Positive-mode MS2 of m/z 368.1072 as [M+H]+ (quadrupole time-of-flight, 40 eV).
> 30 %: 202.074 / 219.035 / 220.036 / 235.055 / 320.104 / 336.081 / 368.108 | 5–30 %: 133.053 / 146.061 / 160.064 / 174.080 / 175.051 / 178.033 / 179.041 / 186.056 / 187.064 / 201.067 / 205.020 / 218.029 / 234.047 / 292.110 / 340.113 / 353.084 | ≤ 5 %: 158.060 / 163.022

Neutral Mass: 367.0991
Precursor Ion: C19H18N3O3S+
Formula: C19H17N3O3S
Smiles: COc1ccccc1Nc1nc(-c2ccc3c(c2)NC(=O)CO3)c(C)s1
